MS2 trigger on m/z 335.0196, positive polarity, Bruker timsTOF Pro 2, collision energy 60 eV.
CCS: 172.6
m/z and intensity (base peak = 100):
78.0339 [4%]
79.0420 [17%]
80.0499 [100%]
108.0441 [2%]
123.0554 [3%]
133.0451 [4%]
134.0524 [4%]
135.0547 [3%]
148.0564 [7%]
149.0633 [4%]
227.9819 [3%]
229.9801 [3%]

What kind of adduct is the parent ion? [M+H]+. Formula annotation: C15H12BrFN2O. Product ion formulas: 149.0633 C9H8FN+; 148.0564 C9H7FN+; 134.0524 C9H7F+; 80.0499 C5H6N+; 79.0420 C5H5N+. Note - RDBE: 10. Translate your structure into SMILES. O=C(c1ccncc1)N1CCc2c(Br)ccc(F)c2C1. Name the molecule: 5-bromo-8-fluoro-2-(pyridine-4-carbonyl)-1,2,3,4-tetrahydroisoquinoline.
